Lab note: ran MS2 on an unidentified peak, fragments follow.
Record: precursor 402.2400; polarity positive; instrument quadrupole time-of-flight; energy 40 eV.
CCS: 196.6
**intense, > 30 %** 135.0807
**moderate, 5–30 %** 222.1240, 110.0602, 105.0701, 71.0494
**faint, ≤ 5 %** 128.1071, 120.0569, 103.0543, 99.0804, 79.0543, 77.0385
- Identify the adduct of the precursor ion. [M+H]+
- What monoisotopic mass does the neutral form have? 401.2315
- Molecular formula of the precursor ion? C22H32N3O4+
- Assign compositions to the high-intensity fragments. 222.1240 C11H16N3O2+, 135.0807 C9H11O+, 128.1071 C7H14NO+, 105.0701 C8H9+, 103.0543 C8H7+, 99.0804 C6H11O+, 79.0543 C6H7+, 71.0494 C4H7O+
- m/z 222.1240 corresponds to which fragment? C11H16N3O2+
- To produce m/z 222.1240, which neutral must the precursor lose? C11H16O2
- Empirical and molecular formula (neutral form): C22H31N3O4
- In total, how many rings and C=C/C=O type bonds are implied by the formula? 9
- Please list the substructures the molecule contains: methoxy; tertiary amine; benzene ring; piperidine
- Propose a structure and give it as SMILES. N1(C(C)c2cccc(OC)c2)CCC(OCC)(c2nc(C3CCCO3)no2)CC1
